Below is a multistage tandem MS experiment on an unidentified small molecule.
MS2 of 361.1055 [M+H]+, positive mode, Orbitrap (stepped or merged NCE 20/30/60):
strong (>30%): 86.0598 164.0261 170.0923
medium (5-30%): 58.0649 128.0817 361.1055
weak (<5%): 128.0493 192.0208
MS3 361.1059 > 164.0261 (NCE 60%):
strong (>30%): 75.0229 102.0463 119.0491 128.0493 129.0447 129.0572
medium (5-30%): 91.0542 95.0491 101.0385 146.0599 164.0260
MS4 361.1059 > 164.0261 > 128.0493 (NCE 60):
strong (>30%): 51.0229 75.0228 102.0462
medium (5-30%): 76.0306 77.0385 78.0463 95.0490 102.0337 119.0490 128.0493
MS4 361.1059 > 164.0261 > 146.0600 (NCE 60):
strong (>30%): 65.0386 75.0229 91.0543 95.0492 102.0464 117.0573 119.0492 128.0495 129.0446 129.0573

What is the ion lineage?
C17H18ClN4O3+ -(C8H11N3O3)-> C9H7ClN+ -(ClH)-> C9H6N+
1. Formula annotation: C17H17ClN4O3
2. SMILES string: Cc1nc(C2CN(C(=O)Cc3c[nH]c4ccc(Cl)cc34)CCO2)no1
